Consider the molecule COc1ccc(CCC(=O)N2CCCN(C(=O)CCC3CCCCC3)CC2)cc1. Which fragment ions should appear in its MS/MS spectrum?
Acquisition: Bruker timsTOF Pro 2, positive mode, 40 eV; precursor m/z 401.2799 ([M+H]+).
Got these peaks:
'93.070','4' C7H9+;
'101.108','100' C5H13N2+;
'121.065','26' C8H9O+;
'121.102','9' C9H13+;
'196.170','11' C12H22NO+;
'220.134','14' C13H18NO2+;
'239.212','20' C14H27N2O+;
'263.176','23' C15H23N2O2+
